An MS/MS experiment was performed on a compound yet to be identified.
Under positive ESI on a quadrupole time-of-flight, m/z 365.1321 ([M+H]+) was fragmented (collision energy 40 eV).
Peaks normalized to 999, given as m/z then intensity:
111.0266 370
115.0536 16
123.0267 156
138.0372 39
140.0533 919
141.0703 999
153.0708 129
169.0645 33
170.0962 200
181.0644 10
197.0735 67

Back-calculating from [M+H]+, 365.1321 - 1.0073 yields a neutral mass of 364.1248 Da.
Elemental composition C21H20N2O2S (+0.8 ppm, RDBE 13), picked from 115 formulas within 10 ppm.
Product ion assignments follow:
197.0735 C9H13N2OS+, loss of C12H8O
170.0962 C12H12N+, loss of C9H9NO2S
169.0645 C12H9O+, loss of C9H12N2OS
153.0708 C12H9+, loss of C9H12N2O2S
141.0703 C11H9+, loss of C10H12N2O2S
140.0533 C7H10NS+, loss of C14H11NO2
138.0372 C7H8NS+, loss of C14H13NO2
123.0267 C7H7S+, loss of C14H14N2O2
111.0266 C6H7S+, loss of C15H14N2O2
Structural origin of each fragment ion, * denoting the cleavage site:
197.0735 *NCC(=O)N1CCc2sccc2C1
169.0645 *C(=O)Cc1cccc2ccccc12
141.0703 *Cc1cccc2ccccc12
140.0533 *N1CCc2sccc2C1
These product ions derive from s1ccc2c1CCN(C(=O)CNC(=O)Cc1cccc3ccccc13)C2, molecular formula C21H20N2O2S.
